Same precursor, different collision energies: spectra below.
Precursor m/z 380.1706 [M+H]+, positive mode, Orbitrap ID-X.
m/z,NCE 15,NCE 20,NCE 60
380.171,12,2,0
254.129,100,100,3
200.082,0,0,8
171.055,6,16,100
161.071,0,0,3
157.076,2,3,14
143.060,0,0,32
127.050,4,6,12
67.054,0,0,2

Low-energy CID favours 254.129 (C15H16N3O+), whereas high-energy CID favours 171.055 (C10H7N2O+).
Peak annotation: 254.129 C15H16N3O+, 171.055 C10H7N2O+, 157.076 C10H9N2+, 143.060 C9H7N2+, 127.050 C5H7N2O2+. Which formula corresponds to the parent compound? C20H21N5O3. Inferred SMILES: COc1cnc(OC2CCN(C(=O)c3cccc(-n4cccn4)c3)CC2)nc1.
